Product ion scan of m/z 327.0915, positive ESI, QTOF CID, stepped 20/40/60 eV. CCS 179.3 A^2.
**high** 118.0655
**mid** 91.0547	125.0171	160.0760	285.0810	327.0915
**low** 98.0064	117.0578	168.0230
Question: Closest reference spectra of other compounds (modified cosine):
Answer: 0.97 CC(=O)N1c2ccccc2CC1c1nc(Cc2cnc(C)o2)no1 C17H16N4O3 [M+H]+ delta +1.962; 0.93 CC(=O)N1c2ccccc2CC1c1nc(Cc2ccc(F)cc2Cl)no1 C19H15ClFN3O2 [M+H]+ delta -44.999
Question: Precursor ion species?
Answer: [M+H]+
Question: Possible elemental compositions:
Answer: C16H11F5N2 (0.0 ppm), C16H14N4O2S (+1.5 ppm), C15H16ClFN2O3 (+2.7 ppm), C16H11FN4O3 (+8.3 ppm); 83 CHNOPSFCl formulas within 10 ppm
Question: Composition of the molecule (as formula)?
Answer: C16H14N4O2S
Question: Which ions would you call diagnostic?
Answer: 91.0547 = benzyl/tropylium
Question: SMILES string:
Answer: CC(=O)N1c2ccccc2CC1c1nc(Cc2cncs2)no1
